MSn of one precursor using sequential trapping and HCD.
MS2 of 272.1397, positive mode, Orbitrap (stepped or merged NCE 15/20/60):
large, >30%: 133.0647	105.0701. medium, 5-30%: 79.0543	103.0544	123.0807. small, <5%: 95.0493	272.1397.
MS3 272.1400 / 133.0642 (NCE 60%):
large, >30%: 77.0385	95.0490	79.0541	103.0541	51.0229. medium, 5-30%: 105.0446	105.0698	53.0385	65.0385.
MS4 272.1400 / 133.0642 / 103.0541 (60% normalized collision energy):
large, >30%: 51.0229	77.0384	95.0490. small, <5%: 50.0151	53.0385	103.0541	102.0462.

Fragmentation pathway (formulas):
C15H18N3O2+, minus C6H9N3O gives C9H9O+, minus CH2O gives C8H7+
{"adduct": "[M+H]+", "formula": "C15H17N3O2", "smiles": "Cc1cccc(C(=O)NCc2noc(C3CC3)n2)c1C"}
